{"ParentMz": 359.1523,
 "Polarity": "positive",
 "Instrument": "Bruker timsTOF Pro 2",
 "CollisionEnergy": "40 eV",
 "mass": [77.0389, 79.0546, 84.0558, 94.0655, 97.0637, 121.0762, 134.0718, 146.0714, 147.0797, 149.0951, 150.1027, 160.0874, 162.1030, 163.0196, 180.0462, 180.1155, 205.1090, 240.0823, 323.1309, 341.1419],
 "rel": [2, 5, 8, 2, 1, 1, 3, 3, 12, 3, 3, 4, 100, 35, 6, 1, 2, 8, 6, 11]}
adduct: [M+H]+
neutral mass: 358.1441
precursor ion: C18H20FN4O3+
fragments: 341.1419 C18H18FN4O2+; 323.1309 C18H16FN4O+; 240.0823 C15H11FNO+; 180.0462 C9H7FNO2+; 163.0196 C9H4FO2+; 162.1030 C9H12N3+; 84.0558 C3H6N3+; 79.0546 C6H7+
formula: C18H19FN4O3
rdbe: 11
groups: amide, alcohol, benzene ring, furan, aryl fluoride
smiles: c12oc(C(=O)NCC3CC(c4nncn4C)CC3O)cc1cccc2F
